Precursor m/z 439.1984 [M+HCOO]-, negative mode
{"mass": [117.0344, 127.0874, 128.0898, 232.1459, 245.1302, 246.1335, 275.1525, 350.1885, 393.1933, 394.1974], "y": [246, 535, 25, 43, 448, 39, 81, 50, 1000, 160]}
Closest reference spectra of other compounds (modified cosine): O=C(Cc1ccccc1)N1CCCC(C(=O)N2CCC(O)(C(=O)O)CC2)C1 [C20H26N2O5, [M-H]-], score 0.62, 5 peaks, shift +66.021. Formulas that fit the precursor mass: C18H31FO8 (-0.3 ppm), C22H26N4O3 (-0.7 ppm), C10H29F2N8O4P (-3.9 ppm), C19H33ClF2N2S (-4.8 ppm), C17H32FN2O5P (-7.8 ppm); 73 CHNOPSFCl formulas within 10 ppm. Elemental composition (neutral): C22H26N4O3. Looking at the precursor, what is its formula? C23H27N4O5-. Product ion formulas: 393.1933 C22H25N4O3-, 275.1525 C14H19N4O2-, 245.1302 C14H17N2O2-, 127.0874 C6H11N2O-, 117.0344 C8H5O-. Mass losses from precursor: CH2O2 (formic acid from the adduct) to 393.1933. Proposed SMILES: C1CCN(C(=O)Cc2ccccc2)CC1C(=O)NCc1ccc(NC(N)=O)cc1. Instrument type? Bruker timsTOF Pro 2. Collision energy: stepped 20/40/60 eV. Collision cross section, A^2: 205.7.
